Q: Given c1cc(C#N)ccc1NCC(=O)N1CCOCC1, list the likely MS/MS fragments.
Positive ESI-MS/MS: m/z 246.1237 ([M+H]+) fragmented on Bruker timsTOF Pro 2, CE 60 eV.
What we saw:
74.0158 (3), 75.0229 (14), 76.0181 (4), 77.0385 (32), 78.0334 (7), 88.0752 (4), 102.0340 (100), 104.0492 (37), 130.0399 (4), 131.0610 (63)
Collision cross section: 162.6
